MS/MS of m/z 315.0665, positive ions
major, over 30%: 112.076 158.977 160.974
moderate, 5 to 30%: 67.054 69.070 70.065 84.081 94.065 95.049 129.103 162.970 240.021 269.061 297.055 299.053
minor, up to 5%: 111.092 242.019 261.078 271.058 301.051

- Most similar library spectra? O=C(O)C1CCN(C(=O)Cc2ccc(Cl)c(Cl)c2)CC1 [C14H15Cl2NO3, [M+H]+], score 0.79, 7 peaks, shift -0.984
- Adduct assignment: [M+H]+
- What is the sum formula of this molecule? C14H16Cl2N2O2
- Fragmentation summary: 297.055 C14H15Cl2N2O+, 158.977 C7H5Cl2+, 112.076 C6H10NO+
- Indicative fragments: 84.081 = tetrahydropyridinium (piperidine type)
- SMILES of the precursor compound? O=C(Cc1cc(Cl)ccc1Cl)NCC1CCCC(=O)N1
- MS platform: Bruker timsTOF Pro 2
- Collision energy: 40 eV
- Collision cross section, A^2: 172.9
